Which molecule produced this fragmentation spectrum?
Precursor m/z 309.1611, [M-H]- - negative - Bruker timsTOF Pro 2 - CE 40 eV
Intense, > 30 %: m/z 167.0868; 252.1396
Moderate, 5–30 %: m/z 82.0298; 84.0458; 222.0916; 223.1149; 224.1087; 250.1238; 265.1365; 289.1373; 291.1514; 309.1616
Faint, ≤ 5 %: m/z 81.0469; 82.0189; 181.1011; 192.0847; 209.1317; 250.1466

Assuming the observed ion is [M-H]-, M is 309.1611 + 1.0073 = 310.1684 Da.
At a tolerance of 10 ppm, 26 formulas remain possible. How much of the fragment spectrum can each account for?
C10H24FN6O2P +0.4 ppm, 97%
C19H22N2O2 +0.8 ppm, 95%
C9H20F2N8O2 +2.1 ppm, 94%
C11H26N4O4S +2.9 ppm, 93%
C12H19FN8O +5.8 ppm, 97%
Equal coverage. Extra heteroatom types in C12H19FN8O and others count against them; C19H22N2O2 stands (+0.8 ppm, RDBE 10).
Proposed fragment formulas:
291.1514 C19H19N2O-, loss of water (H2O)
265.1365 C17H17N2O-, loss of C2H4O
252.1396 C17H18NO-, loss of C2H3NO
250.1238 C17H16NO-, loss of C2H5NO
224.1087 C15H14NO-, loss of C4H7NO
223.1149 C16H15O-, loss of C3H6N2O
222.0916 C15H12NO-, loss of C4H9NO
167.0868 C13H11-, loss of C6H10N2O2
84.0458 C4H6NO-, loss of C15H15NO
This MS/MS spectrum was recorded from Cc1cccc(-c2cccc(CNC(=O)C3CC(O)CN3)c2)c1, which has the formula C19H22N2O2.
